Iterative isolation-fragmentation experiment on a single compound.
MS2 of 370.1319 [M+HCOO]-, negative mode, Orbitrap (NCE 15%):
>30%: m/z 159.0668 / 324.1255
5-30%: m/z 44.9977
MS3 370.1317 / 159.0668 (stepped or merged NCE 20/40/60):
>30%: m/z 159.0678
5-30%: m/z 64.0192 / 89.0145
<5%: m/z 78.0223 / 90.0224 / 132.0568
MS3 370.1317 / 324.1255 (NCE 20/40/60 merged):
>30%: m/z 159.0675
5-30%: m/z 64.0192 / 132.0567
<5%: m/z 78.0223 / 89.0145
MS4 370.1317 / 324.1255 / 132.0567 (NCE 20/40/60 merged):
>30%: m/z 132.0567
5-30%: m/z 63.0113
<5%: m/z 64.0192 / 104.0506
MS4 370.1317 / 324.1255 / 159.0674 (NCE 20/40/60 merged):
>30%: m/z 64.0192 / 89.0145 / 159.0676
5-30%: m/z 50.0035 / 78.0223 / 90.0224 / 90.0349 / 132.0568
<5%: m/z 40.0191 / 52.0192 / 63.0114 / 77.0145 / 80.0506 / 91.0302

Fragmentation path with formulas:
C18H17FN5O3-, minus C10H10FNO3 gives C8H7N4-
C18H17FN5O3-, minus CH2O2 gives C17H15FN5O-, minus C9H8FNO gives C8H7N4-
- From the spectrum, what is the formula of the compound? C17H16FN5O
- Which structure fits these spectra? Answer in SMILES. O=C(NCCc1ccc(F)cc1)c1ccc2nnc(C3CC3)n2n1
